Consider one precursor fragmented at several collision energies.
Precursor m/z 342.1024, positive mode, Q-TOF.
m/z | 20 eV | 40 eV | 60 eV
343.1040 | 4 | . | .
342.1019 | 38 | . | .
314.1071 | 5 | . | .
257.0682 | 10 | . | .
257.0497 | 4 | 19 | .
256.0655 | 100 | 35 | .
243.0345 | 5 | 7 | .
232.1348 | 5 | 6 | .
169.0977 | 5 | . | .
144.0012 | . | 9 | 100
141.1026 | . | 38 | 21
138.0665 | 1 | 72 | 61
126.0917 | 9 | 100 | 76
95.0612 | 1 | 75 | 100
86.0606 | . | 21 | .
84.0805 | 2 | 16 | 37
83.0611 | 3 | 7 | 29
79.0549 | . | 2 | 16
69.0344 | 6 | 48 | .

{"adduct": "[M+H]+", "formula": "C15H17ClFN3O3", "smiles": "c1c(NC(=O)C(=O)N2CCN(C)C(=O)C2(C)C)ccc(Cl)c1F"}
